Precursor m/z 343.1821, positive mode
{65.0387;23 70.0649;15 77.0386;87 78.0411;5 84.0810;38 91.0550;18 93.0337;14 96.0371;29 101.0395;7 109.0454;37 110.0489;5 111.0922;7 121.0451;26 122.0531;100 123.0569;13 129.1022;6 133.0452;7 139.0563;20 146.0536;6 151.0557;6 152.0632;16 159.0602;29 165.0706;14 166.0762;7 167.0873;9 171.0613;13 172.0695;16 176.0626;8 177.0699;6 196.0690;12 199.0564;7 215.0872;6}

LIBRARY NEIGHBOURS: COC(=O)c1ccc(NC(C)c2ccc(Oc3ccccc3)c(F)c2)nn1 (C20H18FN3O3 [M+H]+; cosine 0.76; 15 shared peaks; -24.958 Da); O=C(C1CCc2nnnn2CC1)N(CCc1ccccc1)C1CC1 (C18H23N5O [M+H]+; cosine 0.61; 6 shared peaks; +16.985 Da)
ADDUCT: [M+H]+
CANDIDATE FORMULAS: C20H23FN2O2 (+1.4 ppm), C23H22N2O (+4.7 ppm), C15H29F2O4P (-6.8 ppm); 46 CHNOPSFCl formulas within 10 ppm
FORMULA: C20H23FN2O2
DIAGNOSTIC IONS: 109.0454 = fluorobenzyl; 84.0810 = tetrahydropyridinium (piperidine type); 77.0386 = phenyl
RDBE: 10
SMILES: c1cc(C(C)NC2CCCN(C)C2=O)cc(F)c1Oc1ccccc1
INSTRUMENT: Bruker timsTOF Pro 2
COLLISION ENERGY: 60 eV
CCS: 188.5
